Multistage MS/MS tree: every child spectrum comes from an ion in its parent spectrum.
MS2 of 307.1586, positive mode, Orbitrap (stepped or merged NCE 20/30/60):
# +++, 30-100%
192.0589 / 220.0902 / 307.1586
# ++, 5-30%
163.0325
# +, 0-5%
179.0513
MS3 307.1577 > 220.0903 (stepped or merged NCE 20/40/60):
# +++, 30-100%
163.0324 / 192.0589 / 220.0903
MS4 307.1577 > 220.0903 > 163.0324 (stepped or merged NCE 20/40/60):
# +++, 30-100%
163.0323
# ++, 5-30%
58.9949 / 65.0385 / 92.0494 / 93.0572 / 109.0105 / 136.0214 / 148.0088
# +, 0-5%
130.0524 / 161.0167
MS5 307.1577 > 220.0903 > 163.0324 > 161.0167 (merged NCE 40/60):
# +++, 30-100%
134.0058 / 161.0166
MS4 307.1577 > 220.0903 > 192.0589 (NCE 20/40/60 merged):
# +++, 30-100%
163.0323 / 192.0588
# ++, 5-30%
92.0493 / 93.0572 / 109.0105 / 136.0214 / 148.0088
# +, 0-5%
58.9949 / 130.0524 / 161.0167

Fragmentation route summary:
C15H23N4OS+ -(C4H9NO)-> C11H14N3S+ -(C3H7N)-> C8H7N2S+ -(H2)-> C8H5N2S+
C15H23N4OS+ -(C4H9NO)-> C11H14N3S+ -(C2H4)-> C9H10N3S+
adduct	[M+H]+
formula	C15H22N4OS
smiles	Cc1sc2ncnc(NCCCN3CCOCC3)c2c1C
name	N-(5,6-dimethylthieno[2,3-d]pyrimidin-4-yl)-N-[3-(4-morpholinyl)propyl]amine
